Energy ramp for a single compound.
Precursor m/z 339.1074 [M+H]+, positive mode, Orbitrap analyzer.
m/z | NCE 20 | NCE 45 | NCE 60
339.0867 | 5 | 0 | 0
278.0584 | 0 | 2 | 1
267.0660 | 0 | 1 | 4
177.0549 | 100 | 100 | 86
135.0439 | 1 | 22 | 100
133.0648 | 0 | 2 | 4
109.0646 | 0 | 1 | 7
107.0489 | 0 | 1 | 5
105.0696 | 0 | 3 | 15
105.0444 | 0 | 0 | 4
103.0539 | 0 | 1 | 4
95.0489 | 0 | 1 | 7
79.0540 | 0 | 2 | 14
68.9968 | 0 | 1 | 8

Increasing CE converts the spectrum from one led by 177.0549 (C10H9O3+) to one led by 135.0439 (C8H7O2+).
Assign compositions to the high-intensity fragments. 177.0549 C10H9O3+; 135.0439 C8H7O2+
Predicted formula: C16H18O8
Structure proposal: Cc1cccc2oc(=O)cc(OC3OC(CO)C(O)C(O)C3O)c12
What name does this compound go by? Gerberinside
